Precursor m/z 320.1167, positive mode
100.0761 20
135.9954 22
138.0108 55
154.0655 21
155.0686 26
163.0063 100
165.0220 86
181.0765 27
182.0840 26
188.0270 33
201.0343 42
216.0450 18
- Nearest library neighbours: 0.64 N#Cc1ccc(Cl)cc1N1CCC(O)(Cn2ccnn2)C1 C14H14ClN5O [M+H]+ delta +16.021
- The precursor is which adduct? [M+H]+
- Best-fit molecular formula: C16H18ClN3O2
- rdbe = 9
- Compound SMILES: CC(=O)N1CCOC2CCN(c3cc(Cl)ccc3C#N)CC21
- What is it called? 2-{4-acetyl-octahydro-2H-pyrido[4,3-b][1,4]oxazin-6-yl}-4-chlorobenzonitrile
- Instrument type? Bruker timsTOF Pro 2
- Collision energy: 60 eV
- CCS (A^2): 169.2
